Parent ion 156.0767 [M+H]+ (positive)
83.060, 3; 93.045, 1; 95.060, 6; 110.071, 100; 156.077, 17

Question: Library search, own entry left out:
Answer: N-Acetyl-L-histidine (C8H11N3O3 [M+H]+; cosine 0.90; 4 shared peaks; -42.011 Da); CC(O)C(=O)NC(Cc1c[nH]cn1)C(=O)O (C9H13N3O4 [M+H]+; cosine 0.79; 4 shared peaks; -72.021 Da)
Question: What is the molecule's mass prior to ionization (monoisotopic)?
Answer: 155.0695
Question: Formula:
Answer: C6H9N3O2
Question: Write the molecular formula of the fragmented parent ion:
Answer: C6H10N3O2+
Question: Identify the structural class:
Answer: Amino acids, peptides, and analogues
Question: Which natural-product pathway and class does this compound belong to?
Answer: Amino acids and Peptides > Small peptides > Aminoacids
Question: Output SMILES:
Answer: NC(Cc1cnc[nH]1)C(=O)O
Question: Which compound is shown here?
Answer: L-histidine
Question: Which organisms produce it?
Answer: Caenorhabditis elegans, Phaseolus vulgaris, Trigonella foenum-graecum, Saccharomyces cerevisiae and others
Question: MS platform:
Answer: Orbitrap ID-X
Question: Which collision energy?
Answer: NCE 20
